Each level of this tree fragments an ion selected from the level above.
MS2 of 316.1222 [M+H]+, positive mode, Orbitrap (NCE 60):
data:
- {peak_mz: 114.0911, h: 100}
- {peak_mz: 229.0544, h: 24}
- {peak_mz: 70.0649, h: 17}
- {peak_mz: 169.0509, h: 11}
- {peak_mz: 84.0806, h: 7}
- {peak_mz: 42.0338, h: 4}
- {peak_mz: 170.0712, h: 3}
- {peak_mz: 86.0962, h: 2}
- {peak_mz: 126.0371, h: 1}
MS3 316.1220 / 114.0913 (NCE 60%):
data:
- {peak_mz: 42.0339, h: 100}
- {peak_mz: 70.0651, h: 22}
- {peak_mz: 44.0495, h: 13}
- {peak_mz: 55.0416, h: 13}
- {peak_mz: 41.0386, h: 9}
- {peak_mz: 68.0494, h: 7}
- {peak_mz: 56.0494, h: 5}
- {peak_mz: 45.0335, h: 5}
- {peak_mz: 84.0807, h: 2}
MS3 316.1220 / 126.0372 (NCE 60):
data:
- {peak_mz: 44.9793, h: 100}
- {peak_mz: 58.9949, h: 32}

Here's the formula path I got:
C15H18N5OS+, minus C9H6N4S gives C6H12NO+
C15H18N5OS+, minus C9H10N4O gives C6H8NS+
FORMULA: C15H17N5OS
SMILES: c1ccc2c(c1)[nH]c1nc(SCCN3CCOCC3)nnc12
